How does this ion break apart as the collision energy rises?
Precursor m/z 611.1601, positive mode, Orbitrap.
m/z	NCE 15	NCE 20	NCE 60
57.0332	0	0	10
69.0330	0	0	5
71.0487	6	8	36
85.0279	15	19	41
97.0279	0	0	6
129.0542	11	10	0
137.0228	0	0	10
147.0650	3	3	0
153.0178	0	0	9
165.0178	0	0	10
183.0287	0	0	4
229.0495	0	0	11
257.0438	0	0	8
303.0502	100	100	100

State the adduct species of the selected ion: [M+H]+. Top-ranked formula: C27H30O16. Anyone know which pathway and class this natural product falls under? Shikimates and Phenylpropanoids / Flavonoids / Flavonols. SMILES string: c1(O)cc(-c2oc3cc(O)cc(O)c3c(=O)c2OC2OC(COC3OC(C)C(O)C(O)C3O)C(O)C(O)C2O)ccc1O. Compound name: RUTIN.
